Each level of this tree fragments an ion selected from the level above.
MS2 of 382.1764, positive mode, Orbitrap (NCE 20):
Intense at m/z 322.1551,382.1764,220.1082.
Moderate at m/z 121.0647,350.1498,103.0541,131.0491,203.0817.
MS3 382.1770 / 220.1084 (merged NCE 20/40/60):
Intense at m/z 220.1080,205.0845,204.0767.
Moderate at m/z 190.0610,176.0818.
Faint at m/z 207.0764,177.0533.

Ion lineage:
C21H24N3O4+, minus C10H10O2 gives C11H14N3O2+
What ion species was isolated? [M+H]+. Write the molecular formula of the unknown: C21H23N3O4. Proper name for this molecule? EiM08-20111. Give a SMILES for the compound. c1ccccc1CC(NC(=O)c1cc(C(C)C)nc2onc(C)c12)C(=O)OC.
